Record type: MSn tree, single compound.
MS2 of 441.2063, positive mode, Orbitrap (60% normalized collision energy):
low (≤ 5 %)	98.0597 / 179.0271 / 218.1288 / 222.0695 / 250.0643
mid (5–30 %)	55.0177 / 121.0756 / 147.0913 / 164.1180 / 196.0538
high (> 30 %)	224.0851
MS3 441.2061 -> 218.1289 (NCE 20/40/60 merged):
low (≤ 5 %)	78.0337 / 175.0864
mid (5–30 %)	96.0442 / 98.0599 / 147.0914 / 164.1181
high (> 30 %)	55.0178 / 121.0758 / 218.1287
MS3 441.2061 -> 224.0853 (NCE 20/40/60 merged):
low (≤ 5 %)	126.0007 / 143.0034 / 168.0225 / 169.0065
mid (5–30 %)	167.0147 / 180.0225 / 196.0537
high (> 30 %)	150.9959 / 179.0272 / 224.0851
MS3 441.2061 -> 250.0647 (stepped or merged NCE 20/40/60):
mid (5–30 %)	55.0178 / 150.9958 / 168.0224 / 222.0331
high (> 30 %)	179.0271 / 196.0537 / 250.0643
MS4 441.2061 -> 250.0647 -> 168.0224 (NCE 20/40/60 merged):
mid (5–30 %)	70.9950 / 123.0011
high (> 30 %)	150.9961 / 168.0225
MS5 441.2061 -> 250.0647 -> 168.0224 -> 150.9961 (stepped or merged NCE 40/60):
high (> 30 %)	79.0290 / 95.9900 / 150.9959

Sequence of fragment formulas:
C22H29N6O2S+ -(C10H13N3OS)-> C12H16N3O+
C22H29N6O2S+ -(C12H15N3O)-> C10H14N3OS+
C22H29N6O2S+ -(C11H17N3)-> C11H12N3O2S+
{"adduct": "[M+H]+", "formula": "C22H28N6O2S", "smiles": "CCN(CC)c1nc2ccsc2c(=O)n1CCC(=O)N1CCN(c2ccccn2)CC1"}
